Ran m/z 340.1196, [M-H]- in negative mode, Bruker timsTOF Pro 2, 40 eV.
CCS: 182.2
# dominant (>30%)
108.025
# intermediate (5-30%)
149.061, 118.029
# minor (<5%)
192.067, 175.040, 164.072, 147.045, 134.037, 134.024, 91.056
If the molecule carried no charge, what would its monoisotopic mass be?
341.1263
Formula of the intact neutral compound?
C19H19NO5
MS2 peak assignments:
149.061 C9H9O2-, 147.045 C9H7O2-, 134.024 C7H4NO2-, 118.029 C7H4NO-, 91.056 C7H7-
What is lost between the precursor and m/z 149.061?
C10H9NO3
Anyone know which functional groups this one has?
carboxylic acid; amide; benzene ring
Putative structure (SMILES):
c1cccc2c1OC(C)C(C(=O)NCCc1cccc(C(=O)O)c1)O2
